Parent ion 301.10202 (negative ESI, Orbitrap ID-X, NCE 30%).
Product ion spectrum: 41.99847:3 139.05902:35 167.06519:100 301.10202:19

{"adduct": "[M-H]-", "formula": "C16H18N2O2S", "fragments": "167.06519 C8H11N2S-", "diagnostic_ions": "41.99847 = cyanate", "smiles": "CCc1ccc(C(C)=NNC(=O)C(O)c2ccccc2)s1"}
